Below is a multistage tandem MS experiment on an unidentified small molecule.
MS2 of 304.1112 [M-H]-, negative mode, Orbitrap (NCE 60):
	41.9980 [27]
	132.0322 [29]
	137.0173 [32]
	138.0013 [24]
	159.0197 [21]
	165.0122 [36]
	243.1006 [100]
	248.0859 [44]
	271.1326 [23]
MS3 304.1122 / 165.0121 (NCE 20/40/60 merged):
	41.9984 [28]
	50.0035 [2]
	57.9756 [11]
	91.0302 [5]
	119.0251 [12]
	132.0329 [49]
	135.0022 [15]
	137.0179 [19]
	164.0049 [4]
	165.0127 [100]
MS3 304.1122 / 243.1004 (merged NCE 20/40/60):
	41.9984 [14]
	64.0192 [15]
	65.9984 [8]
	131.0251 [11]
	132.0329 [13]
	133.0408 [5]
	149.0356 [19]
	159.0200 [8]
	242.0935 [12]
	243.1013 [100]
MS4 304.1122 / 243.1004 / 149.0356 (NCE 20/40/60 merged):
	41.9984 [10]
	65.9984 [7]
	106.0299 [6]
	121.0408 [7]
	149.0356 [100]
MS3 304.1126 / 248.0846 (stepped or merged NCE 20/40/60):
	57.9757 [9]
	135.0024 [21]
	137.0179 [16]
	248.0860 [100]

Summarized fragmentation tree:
C15H18N3O2S-, minus C8H13NO gives C7H5N2OS-
C15H18N3O2S-, minus C2H5S gives C13H13N3O2-, minus C6H8N gives C7H5N2O2-
1. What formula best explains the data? C15H19N3O2S
2. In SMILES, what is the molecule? CCC1(CNC(=O)c2cnc3c(c2)NC(=O)CS3)CCC1
